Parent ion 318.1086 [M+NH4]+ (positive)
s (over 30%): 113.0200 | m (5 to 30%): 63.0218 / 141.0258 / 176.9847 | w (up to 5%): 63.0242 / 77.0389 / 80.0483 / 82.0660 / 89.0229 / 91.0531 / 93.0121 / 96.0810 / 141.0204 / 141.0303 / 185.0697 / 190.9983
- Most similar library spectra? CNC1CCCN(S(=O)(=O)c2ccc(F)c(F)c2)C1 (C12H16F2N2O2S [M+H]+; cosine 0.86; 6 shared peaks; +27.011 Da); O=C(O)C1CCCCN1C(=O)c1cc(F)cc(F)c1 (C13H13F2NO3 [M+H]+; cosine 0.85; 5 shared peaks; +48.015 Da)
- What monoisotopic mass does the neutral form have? 300.0744
- Formula: C13H14F2N2O2S
- Inferred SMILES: N#CCCN(CC1CC1)S(=O)(=O)c1cccc(F)c1F
- Instrument: Bruker timsTOF Pro 2
- CE: 60 eV
- Collision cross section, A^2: 168.0
